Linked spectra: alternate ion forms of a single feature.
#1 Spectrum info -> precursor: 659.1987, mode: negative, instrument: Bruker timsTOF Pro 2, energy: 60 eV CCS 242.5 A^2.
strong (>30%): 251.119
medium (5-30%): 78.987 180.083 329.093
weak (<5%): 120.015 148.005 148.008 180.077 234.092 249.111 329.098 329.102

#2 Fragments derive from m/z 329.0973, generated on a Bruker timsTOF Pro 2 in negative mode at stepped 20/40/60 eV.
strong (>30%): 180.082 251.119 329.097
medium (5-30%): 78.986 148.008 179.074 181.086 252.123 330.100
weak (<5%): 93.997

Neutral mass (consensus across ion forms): 330.1030 from 659.1987 as [2M-H]-, 330.1046 from 329.0973 as [M-H]-
What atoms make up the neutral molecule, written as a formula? C17H18N2O3S
Annotate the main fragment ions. from the [M-H]- precursor, 251.119 C16H15N2O-, 180.082 C13H10N-, 148.008 C4H6NO3S-, 93.997 CH4NO2S-, 78.986 CH3O2S-
What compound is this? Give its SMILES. CC(NS(C)(=O)=O)C(=O)Nc1ccc2c(c1)Cc1ccccc1-2
